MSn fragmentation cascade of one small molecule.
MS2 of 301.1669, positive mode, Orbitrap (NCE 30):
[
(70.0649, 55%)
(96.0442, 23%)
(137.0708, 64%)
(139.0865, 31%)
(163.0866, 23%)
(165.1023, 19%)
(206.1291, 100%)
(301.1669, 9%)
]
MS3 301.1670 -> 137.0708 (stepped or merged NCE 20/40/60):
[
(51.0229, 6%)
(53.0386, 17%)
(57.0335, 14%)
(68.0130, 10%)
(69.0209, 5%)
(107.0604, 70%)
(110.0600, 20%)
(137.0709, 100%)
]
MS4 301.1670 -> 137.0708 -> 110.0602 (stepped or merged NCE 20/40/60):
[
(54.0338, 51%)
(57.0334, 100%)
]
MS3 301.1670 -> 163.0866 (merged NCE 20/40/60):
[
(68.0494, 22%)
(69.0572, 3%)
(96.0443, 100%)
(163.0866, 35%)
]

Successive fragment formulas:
C16H21N4O2+ -(C9H12N2O)-> C7H9N2O+ -(CHN)-> C6H8NO+
C16H21N4O2+ -(C7H10N2O)-> C9H11N2O+
Which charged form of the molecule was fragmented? [M+H]+. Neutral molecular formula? C16H20N4O2. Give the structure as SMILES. c1cncc(OC2CCN(Cc3n[nH]c4c3COCC4)C2)c1.
